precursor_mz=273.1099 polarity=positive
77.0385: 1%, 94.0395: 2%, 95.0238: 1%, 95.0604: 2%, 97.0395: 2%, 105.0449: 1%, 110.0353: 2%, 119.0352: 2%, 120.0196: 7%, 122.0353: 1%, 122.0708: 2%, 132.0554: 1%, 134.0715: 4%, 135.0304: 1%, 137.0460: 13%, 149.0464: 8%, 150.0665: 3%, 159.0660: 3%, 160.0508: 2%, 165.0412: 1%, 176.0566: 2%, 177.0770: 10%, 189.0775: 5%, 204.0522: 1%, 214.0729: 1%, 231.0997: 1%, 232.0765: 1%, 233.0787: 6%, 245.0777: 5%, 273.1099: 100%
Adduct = [M+H]+
Formula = C12H12N6O2
Groups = pyrazole, pyrimidine
Name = 1-cyclopropyl-5-[(5-methyl-1,2,4-oxadiazol-3-yl)methyl]-1H,4H,5H-pyrazolo[3,4-d]pyrimidin-4-one
Smiles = Cc1nc(Cn2cnc3c(cnn3C3CC3)c2=O)no1
Instrument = Bruker timsTOF Pro 2
Collision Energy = 20/40/60 eV combined
Ccs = 163.5
